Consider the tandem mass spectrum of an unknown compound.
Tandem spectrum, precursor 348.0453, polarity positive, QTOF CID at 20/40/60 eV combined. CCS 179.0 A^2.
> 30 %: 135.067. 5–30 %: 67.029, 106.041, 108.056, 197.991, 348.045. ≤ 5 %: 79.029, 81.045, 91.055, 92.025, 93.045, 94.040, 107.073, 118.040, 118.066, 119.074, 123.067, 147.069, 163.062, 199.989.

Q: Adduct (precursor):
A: [M+H]+
Q: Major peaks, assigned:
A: 197.991 C8H9BrN+; 163.062 C7H7N4O+; 135.067 C6H7N4+; 119.074 C8H9N+; 118.066 C8H8N+; 108.056 C5H6N3+; 106.041 C5H4N3+; 79.029 C4H3N2+
Q: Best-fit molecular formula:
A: C14H14BrN5O
Q: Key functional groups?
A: amide; aniline nitrogen; nitrile; benzene ring; pyrazole; aryl bromide
Q: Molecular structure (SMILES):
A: Cc1cc(NC(=O)Cn2nc(C)c(C#N)c2N)ccc1Br
Q: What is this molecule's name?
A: 2-(5-amino-4-cyano-3-methyl-1H-pyrazol-1-yl)-N-(4-bromo-3-methylphenyl)acetamide
